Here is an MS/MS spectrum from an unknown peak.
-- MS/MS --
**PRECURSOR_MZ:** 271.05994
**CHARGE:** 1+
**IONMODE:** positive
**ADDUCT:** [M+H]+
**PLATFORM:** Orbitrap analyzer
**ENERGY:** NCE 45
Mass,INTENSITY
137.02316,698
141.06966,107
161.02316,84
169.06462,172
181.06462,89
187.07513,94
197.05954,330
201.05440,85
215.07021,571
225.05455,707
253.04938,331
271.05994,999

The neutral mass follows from [M+H]+ as 271.05994 - 1.0073 = 270.0527 Da.
Got 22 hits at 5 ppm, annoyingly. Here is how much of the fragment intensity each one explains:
C13H12F2O2S +0.2 ppm, 87%
C15H10O5 -0.6 ppm, 100%
C7H12ClFN4O4 -1.7 ppm, 79%
C8H10N6O3S -3.1 ppm, 71%
Fragment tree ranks C15H10O5 first (-0.6 ppm, RDBE 11).
Consistent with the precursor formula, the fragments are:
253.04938 C15H9O4+, loss of water (H2O)
225.05455 C14H9O3+, loss of CH2O2
161.02316 C9H5O3+, loss of C6H6O2
Fragment-to-structure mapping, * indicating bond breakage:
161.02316 *c1coc2cc(O)ccc2c1=O
What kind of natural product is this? Shikimates and Phenylpropanoids / Isoflavonoids / Isoflavones
Answer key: 3',4',7-Trihydroxyisoflavone (C15H10O5); SMILES O=c1c(-c2ccc(O)c(O)c2)coc2cc(O)ccc12
